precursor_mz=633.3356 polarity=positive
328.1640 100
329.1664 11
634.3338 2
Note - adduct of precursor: [2M+Na]+. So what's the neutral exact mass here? 305.1739. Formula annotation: C16H23N3O3. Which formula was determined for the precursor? C32H46N6NaO6+. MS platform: Bruker timsTOF Pro 2. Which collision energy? 20 eV. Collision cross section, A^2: 253.6.
